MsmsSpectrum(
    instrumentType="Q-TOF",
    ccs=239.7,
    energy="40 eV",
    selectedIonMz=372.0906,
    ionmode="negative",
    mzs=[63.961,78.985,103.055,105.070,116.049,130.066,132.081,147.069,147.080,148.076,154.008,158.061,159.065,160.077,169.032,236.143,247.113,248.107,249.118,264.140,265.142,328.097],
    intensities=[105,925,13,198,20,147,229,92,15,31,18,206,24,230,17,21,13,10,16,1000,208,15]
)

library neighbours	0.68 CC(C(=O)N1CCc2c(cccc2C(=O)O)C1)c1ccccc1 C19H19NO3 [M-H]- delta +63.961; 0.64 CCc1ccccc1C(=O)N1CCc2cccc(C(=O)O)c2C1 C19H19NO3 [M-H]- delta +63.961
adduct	[M-H]-
formula	C19H19NO5S
groups	carboxylic acid, amide, sulfone, benzene ring
smiles	CS(=O)(=O)Cc1cccc(C(=O)N2Cc3ccccc3CC2C(=O)O)c1
